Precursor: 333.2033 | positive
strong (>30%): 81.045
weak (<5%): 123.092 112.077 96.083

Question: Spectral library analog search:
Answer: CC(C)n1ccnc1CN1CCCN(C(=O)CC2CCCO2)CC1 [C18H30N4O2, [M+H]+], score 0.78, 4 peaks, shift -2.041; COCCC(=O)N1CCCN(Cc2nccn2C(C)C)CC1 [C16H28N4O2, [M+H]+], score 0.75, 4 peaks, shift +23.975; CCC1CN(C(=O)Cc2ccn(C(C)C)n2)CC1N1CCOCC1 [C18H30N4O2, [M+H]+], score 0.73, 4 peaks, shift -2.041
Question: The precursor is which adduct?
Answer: [M+H]+
Question: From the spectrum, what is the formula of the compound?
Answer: C16H24N6O2
Question: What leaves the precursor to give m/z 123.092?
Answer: C9H14N4O2
Question: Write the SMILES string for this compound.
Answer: CC(=O)NC1(c2nc(C)no2)CCN(Cc2cnn(C(C)C)c2)C1
Question: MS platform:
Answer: Bruker timsTOF Pro 2
Question: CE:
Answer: 60 eV
Question: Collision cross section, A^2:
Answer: 183.9
